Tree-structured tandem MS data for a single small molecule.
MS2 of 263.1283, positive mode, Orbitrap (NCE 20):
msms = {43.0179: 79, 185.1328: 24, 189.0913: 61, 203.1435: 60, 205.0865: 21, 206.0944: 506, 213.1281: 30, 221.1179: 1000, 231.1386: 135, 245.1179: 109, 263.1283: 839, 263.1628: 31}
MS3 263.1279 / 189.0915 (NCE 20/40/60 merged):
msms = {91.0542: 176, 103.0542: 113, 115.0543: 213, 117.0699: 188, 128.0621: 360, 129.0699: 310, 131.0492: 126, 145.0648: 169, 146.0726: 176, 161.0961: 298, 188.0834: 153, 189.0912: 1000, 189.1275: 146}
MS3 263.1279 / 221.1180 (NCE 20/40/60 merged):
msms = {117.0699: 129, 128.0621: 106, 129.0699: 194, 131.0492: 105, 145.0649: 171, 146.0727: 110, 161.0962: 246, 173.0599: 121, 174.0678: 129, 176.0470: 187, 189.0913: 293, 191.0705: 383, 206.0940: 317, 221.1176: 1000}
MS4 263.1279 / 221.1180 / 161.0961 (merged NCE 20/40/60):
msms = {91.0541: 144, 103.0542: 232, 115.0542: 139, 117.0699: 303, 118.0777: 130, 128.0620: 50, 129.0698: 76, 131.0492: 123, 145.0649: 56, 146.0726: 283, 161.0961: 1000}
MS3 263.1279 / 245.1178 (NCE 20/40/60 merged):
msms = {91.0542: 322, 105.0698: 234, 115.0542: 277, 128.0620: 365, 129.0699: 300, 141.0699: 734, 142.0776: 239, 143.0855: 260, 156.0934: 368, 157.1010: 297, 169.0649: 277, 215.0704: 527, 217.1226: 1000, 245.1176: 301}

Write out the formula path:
C15H19O4+, minus C3H6O2 gives C12H13O2+
C15H19O4+, minus C2H2O gives C13H17O3+, minus C2H4O2 gives C11H13O+
C15H19O4+, minus H2O gives C15H17O3+
Adduct:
[M+H]+
What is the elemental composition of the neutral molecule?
C15H18O4
Which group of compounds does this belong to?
Organoheterocyclic compounds > Benzopyrans > 1-benzopyrans
Structural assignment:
COc1cc(C(C)=O)c(OC)c2c1OC(C)(C)C=C2
